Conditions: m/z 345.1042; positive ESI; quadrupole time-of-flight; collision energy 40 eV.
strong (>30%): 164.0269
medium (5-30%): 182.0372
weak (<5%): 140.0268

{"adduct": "[M+H]+", "candidate_formulas": "C15H21ClN2O3S (+2.3 ppm), C7H17ClF4N6O3 (-5.1 ppm), C16H11F3N6 (-8.2 ppm), C12H20F3N2O2PS (+9.9 ppm); 95 CHNOPSFCl formulas within 10 ppm", "formula": "C15H21ClN2O3S", "smiles": "CCNc1ccc(Cl)cc1C(=O)N1CCC(C)S(=O)(=O)CC1"}
